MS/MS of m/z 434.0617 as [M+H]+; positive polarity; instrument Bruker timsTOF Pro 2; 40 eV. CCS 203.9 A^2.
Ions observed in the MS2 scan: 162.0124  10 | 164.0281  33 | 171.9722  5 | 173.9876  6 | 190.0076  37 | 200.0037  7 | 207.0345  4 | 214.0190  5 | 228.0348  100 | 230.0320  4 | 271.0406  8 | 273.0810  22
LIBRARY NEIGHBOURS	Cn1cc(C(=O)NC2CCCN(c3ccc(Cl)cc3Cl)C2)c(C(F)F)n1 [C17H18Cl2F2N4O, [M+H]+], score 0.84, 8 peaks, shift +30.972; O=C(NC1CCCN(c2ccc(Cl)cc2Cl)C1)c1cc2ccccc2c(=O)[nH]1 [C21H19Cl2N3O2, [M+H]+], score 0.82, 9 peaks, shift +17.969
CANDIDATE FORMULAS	C19H17Cl2N5OS (+3.1 ppm), C21H15Cl2F2N3O (-3.7 ppm), C12H20ClF4NO7S (-9.4 ppm); 304 CHNOPSFCl formulas within 10 ppm
FORMULA	C19H17Cl2N5OS
FRAGMENTS	228.0348 C11H12Cl2N+; 190.0076 C8H4N3OS+; 164.0281 C7H6N3S+
SMILES	O=C(NC1CCCN(c2ccc(Cl)cc2Cl)C1)c1cnc(-c2ncccn2)s1
